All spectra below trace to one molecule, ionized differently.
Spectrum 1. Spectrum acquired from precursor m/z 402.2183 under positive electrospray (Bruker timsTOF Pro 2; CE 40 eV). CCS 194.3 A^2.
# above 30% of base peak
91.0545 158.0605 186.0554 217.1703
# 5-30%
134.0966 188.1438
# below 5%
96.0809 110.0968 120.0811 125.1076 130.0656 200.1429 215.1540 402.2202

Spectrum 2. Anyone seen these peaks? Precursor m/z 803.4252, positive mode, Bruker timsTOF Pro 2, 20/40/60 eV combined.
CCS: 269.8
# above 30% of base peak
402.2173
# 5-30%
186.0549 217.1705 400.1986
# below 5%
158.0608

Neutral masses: 401.2110 from 402.2183 as [M+H]+; 401.2090 from 803.4252 as [2M+H]+.
Composition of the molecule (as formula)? C25H27N3O2. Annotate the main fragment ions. from the [2M+H]+ precursor, 402.2173 C25H28N3O2+; 217.1705 C14H21N2+; 186.0549 C11H8NO2+; 158.0608 C10H8NO+. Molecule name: 3-(2-{7-benzyl-2,7-diazaspiro[4.4]nonan-2-yl}-2-oxoethyl)-1,2-dihydroquinolin-2-one. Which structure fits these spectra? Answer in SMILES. O=C(Cc1cc2ccccc2[nH]c1=O)N1CCC2(CCN(Cc3ccccc3)C2)C1.
